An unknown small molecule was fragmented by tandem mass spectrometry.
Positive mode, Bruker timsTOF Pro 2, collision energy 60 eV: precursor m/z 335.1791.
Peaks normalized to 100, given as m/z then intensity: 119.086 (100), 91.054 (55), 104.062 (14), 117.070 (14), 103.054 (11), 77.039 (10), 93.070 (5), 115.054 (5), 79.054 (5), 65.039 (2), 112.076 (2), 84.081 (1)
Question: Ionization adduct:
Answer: [M+H]+
Question: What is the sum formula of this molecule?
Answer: C18H26N2O2S
Question: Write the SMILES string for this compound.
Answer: Cc1ccc(C)c(CSC(C)C(=O)N2CCC(C(N)=O)CC2)c1
